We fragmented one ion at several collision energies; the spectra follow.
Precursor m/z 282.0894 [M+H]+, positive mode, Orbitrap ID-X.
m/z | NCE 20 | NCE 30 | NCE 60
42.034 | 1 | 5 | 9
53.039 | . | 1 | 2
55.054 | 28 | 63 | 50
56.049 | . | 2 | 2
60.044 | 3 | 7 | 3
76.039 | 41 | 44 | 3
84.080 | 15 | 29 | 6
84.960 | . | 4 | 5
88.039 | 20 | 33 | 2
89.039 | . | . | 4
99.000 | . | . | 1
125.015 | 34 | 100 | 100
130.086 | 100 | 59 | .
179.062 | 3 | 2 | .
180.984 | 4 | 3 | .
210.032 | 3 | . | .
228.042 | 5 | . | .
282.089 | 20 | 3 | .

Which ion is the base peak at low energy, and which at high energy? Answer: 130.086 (C6H12NO2+) and 125.015 (C7H6Cl+), respectively.
{"fragments": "130.086 C6H12NO2+; 125.015 C7H6Cl+; 88.039 C3H6NO2+; 84.080 C5H10N+; 76.039 C2H6NO2+; 55.054 C4H7+", "formula": "C14H16ClNO3", "smiles": "O=C(O)CN(CC1CC1)C(=O)Cc1ccc(Cl)cc1"}
